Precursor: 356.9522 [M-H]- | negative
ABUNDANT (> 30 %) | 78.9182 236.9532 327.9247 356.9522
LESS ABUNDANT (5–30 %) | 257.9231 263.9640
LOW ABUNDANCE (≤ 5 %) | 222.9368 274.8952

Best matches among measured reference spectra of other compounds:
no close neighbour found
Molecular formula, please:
C10H10BrF3N2O2S
Label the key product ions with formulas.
327.9247 C9H6BrF3NO2S-, 257.9231 C8H5BrNO2S-, 222.9368 C7H3BrF3-, 78.9182 Br-
Substructures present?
secondary amine, sulfonamide, benzene ring, trifluoromethyl, aryl bromide
What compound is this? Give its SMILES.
O=S(=O)(NC1CNC1)c1ccc(Br)cc1C(F)(F)F
Instrument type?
Bruker timsTOF Pro 2
Which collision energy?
20/40/60 eV combined
CCS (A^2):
160.6
